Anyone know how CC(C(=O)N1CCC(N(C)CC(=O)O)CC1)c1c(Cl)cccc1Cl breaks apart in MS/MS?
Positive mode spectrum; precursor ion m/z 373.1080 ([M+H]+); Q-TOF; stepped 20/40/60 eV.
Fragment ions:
84.082 40
101.039 8
102.047 16
137.016 31
172.993 100
173.129 3
200.988 2
284.061 38
373.109 42
CCS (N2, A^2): 182.5
